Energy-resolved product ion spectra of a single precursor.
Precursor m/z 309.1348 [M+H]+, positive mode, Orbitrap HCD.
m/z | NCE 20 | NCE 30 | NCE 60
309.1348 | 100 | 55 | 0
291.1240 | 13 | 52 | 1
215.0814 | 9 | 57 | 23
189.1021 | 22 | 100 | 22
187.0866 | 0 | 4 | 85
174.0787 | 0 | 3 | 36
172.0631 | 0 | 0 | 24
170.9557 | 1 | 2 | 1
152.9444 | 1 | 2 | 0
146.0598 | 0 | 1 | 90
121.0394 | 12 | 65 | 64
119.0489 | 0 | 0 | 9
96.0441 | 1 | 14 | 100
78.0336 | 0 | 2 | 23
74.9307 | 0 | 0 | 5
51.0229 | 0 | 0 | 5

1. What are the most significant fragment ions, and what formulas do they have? 291.1240 C17H15N4O+, 215.0814 C12H11N2O2+, 189.1021 C11H13N2O+, 187.0866 C11H11N2O+, 174.0787 C10H10N2O+, 172.0631 C10H8N2O+, 121.0394 C6H5N2O+, 78.0336 C5H4N+
2. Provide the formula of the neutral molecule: C17H16N4O2
3. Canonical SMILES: COc1ccc(-c2cc(C(=O)Nc3ccccn3)n(C)n2)cc1
4. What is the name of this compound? EiM08-38451
